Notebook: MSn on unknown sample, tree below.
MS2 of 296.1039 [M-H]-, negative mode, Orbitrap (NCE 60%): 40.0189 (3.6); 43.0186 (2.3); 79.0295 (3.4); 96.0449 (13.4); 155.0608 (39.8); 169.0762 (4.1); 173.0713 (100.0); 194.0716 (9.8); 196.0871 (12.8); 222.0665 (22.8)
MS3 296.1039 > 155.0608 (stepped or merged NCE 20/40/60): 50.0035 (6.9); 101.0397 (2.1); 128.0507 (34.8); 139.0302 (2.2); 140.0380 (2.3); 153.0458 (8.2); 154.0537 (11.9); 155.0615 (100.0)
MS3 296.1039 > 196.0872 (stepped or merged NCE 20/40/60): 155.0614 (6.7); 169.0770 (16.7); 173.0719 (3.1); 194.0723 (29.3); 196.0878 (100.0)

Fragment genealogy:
C16H14N3O3- -(C6H7NO3)-> C10H7N2-
C16H14N3O3- -(C4H4O3)-> C12H10N3-
Question: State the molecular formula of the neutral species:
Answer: C16H15N3O3
Question: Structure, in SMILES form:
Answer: O=C(O)C1CCCN1C(=O)c1ccc(-c2cncnc2)cc1
